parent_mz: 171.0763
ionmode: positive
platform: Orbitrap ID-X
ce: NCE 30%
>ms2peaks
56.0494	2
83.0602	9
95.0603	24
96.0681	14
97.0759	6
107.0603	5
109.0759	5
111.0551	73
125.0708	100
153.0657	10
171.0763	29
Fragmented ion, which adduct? [M+H]+. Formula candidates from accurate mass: C5H12F2N2S (+0.6 ppm), C7H10N2O3 (-0.7 ppm). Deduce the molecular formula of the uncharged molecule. C7H10N2O3. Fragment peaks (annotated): 153.0657 C7H9N2O2+; 125.0708 C6H9N2O+; 111.0551 C5H7N2O+; 96.0681 C5H8N2+; 95.0603 C5H7N2+. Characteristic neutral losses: H2O (water) to 153.0657; CH2O2 (formic acid (or H2O + CO)) to 125.0708. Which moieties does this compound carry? carboxylic acid; alcohol; pyrazole. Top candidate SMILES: Cn1cc(CC(O)C(=O)O)cn1.
